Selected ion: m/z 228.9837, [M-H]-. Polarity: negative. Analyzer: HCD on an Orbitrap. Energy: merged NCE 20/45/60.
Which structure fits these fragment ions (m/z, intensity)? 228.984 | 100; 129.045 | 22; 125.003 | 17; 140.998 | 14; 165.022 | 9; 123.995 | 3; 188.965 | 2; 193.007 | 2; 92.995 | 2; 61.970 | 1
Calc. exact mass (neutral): 229.9917. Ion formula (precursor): C8H6ClN2O2S-. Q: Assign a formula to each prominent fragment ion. 165.022 C8H6ClN2-; 129.045 C8H5N2-; 125.003 C6H4ClN-. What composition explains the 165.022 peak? C8H6ClN2-. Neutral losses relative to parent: O2S (sulfur dioxide) to 165.022. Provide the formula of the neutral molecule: C8H7ClN2O2S. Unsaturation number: 6. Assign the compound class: Organoheterocyclic compounds > Thiadiazines > Benzothiadiazines. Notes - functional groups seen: aniline nitrogen; sulfonamide; benzene ring; aryl chloride. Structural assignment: CC1=NS(=O)(=O)c2cc(Cl)ccc2N1. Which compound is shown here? diazoxide.
